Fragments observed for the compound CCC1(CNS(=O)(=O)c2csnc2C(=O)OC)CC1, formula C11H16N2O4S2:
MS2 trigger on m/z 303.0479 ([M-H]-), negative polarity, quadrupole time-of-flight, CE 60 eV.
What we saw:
major (30-100%): 70.982. moderate (5-30%): 63.961 81.975 82.983 83.989.
